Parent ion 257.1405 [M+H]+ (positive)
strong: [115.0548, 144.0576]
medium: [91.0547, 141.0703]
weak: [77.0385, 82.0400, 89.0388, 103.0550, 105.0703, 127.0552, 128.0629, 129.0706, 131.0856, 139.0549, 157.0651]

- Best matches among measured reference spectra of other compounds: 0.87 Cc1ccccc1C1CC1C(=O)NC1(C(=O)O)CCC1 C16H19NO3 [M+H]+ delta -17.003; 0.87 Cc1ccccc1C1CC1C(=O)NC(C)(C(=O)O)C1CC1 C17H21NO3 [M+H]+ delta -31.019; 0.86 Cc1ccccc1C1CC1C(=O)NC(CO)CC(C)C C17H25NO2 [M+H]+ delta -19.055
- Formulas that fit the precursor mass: C11H17FN4O2 (-1.3 ppm), C14H16N4O (+3.2 ppm), C9H22FN2O3P (-7.7 ppm); 15 CHNOPSFCl formulas within 10 ppm
- Which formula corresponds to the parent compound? C14H16N4O
- Which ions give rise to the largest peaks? 141.0703 C11H9+, 115.0548 C9H7+, 91.0547 C7H7+
- Please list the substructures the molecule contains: amide, benzene ring
- Identify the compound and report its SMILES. Cc1ccccc1C1CC1C(=O)NCc1nnc[nH]1
- Which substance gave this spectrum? 2-(2-methylphenyl)-N-[(4H-1,2,4-triazol-3-yl)methyl]cyclopropane-1-carboxamide
- Instrument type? Bruker timsTOF Pro 2
- Collision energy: 60 eV
- CCS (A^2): 167.2
